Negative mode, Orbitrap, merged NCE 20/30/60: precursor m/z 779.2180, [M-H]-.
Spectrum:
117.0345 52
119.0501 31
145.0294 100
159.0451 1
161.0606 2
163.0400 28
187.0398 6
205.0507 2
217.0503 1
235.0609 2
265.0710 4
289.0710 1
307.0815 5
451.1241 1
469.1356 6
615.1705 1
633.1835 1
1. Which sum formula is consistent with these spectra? C39H40O17
2. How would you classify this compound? Hydroxycinnamic acids and derivatives
3. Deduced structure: O=C(C=Cc1ccc(O)cc1)OCC1OC(OC2(CO)OC(CO)C(OC(=O)C=Cc3ccc(O)cc3)C2O)C(OC(=O)C=Cc2ccc(O)cc2)C(O)C1O
4. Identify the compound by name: Myricadenin A
